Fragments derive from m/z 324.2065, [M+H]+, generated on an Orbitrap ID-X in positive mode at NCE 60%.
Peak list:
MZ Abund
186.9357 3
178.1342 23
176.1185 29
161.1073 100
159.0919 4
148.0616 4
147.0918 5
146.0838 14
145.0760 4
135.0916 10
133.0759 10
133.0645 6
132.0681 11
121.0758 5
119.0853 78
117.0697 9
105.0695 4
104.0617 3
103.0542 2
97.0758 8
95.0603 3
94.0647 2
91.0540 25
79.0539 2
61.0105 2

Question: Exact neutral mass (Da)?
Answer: 323.1998
Question: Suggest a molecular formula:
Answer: C20H25N3O
Question: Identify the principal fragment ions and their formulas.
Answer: 178.1342 C10H16N3+, 176.1185 C10H14N3+, 161.1073 C10H13N2+, 119.0853 C9H11+, 91.0540 C7H7+
Question: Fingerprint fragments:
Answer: 91.0540 = benzyl/tropylium
Question: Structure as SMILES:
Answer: C1CN(C(=O)Cc2ccc(CC)cc2)CCC1c1nccc(C)n1
